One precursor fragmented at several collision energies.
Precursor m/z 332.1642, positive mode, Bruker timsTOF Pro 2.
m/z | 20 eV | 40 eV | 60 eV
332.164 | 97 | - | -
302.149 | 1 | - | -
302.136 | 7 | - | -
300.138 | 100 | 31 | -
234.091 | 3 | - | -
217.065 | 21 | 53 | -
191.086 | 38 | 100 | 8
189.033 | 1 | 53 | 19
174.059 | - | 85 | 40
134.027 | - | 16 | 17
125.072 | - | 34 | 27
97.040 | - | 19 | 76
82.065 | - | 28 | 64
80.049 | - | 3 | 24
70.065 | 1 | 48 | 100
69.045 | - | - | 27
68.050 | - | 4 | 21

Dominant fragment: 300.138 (C13H22N3O3S+) at low energy, 70.065 (C4H8N+) at high energy.
- Which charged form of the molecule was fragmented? [M+H]+
- Assign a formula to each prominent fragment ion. 300.138 C13H22N3O3S+, 217.065 C8H13N2O3S+, 191.086 C7H15N2O2S+, 189.033 C6H9N2O3S+, 174.059 C7H12NO2S+, 134.027 C4H8NO2S+, 125.072 C6H9N2O+, 97.040 C4H5N2O+
- Molecular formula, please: C14H25N3O4S
- Canonical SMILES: COC1CCCC1NC(=O)N1CCC(N2CCCS2(=O)=O)C1
